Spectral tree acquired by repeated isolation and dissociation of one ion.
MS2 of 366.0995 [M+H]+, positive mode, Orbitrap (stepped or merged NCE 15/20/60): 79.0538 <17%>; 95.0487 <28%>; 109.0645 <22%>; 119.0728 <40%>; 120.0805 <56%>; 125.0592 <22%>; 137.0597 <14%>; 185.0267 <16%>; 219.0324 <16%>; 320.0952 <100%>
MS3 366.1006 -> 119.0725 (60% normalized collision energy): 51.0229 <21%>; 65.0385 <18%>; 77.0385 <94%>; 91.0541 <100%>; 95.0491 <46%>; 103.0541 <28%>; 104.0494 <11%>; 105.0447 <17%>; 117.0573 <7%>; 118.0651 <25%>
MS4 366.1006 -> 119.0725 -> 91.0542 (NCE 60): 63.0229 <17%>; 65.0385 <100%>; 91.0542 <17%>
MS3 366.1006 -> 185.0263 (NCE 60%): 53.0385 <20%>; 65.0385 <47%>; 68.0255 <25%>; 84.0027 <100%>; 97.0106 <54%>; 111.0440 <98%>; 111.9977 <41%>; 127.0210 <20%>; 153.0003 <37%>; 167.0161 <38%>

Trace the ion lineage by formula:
C17H20NO6S+ -(C9H11O6S)-> C8H9N+ -(CH2N)-> C7H7+
C17H20NO6S+ -(C9H11NO3)-> C8H9O3S+
1. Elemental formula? C17H19NO6S
2. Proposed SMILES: COc1ccc(OC)c(S(=O)(=O)NC(Cc2ccccc2)C(=O)O)c1
3. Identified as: N-[(2,5-dimethoxyphenyl)sulfonyl]phenylalanine
